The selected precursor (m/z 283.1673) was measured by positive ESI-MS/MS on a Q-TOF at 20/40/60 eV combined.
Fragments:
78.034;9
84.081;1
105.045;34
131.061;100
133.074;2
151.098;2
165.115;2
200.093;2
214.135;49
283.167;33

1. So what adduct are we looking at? [M+H]+
2. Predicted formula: C15H18N6
3. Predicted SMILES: c1ccn2cc(CN3CCCCC3c3nc[nH]n3)nc2c1
